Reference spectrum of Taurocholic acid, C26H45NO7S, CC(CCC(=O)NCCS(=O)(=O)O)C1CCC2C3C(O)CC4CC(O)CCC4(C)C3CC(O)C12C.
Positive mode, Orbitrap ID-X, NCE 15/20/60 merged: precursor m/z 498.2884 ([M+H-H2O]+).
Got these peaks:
peak 126.0215 48 (C2H8NO3S+);
peak 157.1007 9 (C12H13+);
peak 171.1169 10 (C13H15+);
peak 209.1322 9;
peak 319.2448 10;
peak 337.2529 44 (C24H33O+);
peak 462.2675 100 (C26H40NO4S+);
peak 480.2780 16 (C26H42NO5S+)
